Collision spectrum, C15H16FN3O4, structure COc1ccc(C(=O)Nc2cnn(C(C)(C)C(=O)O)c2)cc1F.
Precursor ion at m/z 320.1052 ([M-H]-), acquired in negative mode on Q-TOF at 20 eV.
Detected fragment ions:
tall [above 30% of base peak] at m/z 320.106 [C15H15FN3O4-]	276.116 [C14H15FN3O2-]	249.105.
medium [5-30%] at m/z 260.085 [C13H11FN3O2-]	246.068 [C12H9FN3O2-]	234.069 [C11H9FN3O2-]	219.057 [C11H8FN2O2-]	213.067	192.047.
short [below 5%] at m/z 274.099 [C14H13FN3O2-]	214.074	168.046 [C8H7FNO2-].
CCS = 170.0
